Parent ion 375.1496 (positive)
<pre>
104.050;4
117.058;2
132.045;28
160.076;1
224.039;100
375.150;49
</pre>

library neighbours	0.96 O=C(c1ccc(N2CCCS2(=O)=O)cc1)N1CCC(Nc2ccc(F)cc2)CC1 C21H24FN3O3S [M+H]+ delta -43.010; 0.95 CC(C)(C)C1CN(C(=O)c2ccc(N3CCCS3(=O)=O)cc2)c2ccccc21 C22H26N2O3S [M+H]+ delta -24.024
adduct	[M+H]+
formula	C18H22N4O3S
fragments	224.039 C10H10NO3S+, 132.045 C8H6NO+, 104.050 C7H6N+
smiles	O=C(c1ccc(N2CCCS2(=O)=O)cc1)N1CCC(c2ncc[nH]2)CC1
instrument	Bruker timsTOF Pro 2
collision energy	stepped 20/40/60 eV
ccs	193.5
